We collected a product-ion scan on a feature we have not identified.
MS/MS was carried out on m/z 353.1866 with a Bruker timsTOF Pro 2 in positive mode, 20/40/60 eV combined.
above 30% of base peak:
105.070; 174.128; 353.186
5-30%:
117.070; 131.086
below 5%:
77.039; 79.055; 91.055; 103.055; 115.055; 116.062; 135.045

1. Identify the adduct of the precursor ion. [M+H]+
2. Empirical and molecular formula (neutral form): C21H24N2O3
3. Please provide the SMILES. CC(C(=O)NCc1ccc(C(=O)O)cc1)N1CCCc2ccccc2C1
